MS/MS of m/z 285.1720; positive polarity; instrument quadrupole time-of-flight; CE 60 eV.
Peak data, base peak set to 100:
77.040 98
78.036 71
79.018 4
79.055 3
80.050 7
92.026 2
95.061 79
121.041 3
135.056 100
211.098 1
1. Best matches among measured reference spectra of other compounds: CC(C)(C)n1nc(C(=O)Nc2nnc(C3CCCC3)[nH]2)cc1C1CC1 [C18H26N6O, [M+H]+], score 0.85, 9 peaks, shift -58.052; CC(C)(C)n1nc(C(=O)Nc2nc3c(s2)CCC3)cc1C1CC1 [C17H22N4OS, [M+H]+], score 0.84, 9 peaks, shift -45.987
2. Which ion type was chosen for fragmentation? [M+H]+
3. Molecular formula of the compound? C16H20N4O
4. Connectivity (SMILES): CC(C)(C)n1nc(C(=O)Nc2ccccn2)cc1C1CC1
5. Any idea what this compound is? 1-tert-butyl-5-cyclopropyl-N-(pyridin-2-yl)-1H-pyrazole-3-carboxamide
